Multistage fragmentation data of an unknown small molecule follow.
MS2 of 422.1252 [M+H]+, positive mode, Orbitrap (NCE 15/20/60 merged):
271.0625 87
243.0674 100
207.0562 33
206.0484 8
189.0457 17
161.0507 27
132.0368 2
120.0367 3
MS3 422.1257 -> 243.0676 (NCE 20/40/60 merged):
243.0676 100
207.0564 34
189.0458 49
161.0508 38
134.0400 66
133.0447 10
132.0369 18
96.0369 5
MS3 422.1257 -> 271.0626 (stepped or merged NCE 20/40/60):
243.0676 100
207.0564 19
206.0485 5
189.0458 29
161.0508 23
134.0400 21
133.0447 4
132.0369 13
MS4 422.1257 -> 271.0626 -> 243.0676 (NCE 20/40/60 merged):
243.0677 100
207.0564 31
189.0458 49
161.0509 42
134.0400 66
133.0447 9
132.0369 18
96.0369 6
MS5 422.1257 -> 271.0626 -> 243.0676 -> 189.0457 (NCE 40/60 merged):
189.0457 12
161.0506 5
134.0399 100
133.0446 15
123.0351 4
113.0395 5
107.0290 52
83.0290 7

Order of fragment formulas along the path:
C21H17FN5O4+ -(C9H9NO3)-> C12H8FN4O+
C21H17FN5O4+ -(C8H9NO2)-> C13H8FN4O2+ -(CO)-> C12H8FN4O+ -(C2H2N2)-> C10H6FN2O+
Identify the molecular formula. C21H16FN5O4. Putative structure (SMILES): O=C(Cn1ncn2nc(-c3ccc(F)cc3)cc2c1=O)Nc1ccc2c(c1)OCCO2.
